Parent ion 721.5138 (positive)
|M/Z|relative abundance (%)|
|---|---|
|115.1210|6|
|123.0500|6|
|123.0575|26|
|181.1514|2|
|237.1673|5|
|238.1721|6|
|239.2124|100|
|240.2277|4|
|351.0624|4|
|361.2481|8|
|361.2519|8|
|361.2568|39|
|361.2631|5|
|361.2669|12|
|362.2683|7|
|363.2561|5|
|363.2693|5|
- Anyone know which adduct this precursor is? [2M+H]+
- Candidate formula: C20H32N4O2
- Anyone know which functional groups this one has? amide, pyrrolidine, imidazole
- Structure, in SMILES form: CC1CN(C(=O)CCc2c[nH]cn2)CC1CNC(=O)CC1CCCCC1
- MS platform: Bruker timsTOF Pro 2
- Energy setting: 60 eV
- Collision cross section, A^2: 276.6
